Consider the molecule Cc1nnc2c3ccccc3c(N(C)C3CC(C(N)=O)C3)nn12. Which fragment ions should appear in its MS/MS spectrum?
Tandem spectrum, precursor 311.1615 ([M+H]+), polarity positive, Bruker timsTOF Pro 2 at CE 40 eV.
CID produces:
82.066/67[C5H8N+]  168.081/77  170.086/79  182.084/100  197.108/98  214.109/80[C11H12N5+]  240.124/99[C13H14N5+]  294.135/62[C16H16N5O+]
